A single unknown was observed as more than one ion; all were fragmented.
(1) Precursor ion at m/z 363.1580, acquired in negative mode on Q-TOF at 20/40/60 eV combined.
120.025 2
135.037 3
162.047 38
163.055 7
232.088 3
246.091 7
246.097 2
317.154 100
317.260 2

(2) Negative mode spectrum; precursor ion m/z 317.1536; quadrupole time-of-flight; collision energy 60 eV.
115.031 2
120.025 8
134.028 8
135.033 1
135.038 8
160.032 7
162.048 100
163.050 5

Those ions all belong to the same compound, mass 318.1598 from 363.1580 as [M+HCOO]-, 318.1609 from 317.1536 as [M-H]-.
Formula: C15H19FN6O
Fragments: from the [M-H]- precursor, 135.038 C7H4FN2-; 120.025 C7H3FN-
Smiles: CC(C)n1nnnc1-c1ccc(NCC(=O)NC2CC2)cc1F
Name: N-cyclopropyl-2-({3-fluoro-4-[1-(propan-2-yl)-1H-1,2,3,4-tetrazol-5-yl]phenyl}amino)acetamide
